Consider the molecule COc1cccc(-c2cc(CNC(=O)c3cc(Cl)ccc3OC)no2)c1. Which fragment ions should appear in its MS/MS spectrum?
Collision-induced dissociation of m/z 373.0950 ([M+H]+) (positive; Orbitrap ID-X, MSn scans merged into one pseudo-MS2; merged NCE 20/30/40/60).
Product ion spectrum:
63.0228 29 C5H3+
75.0228 18 C6H3+
77.0384 5 C6H5+
81.0334 5
95.0489 3 C6H7O+
97.9916 10 C5H3Cl+
110.9995 6 C6H4Cl+
113.0150 4 C6H6Cl+
125.9865 49 C6H3ClO+
129.0100 12 C6H6ClO+
139.0056 22
153.9814 5 C7H3ClO2+
169.0050 100 C8H6ClO2+
171.9921 3
355.0856 2 C19H16ClN2O3+
373.0965 4
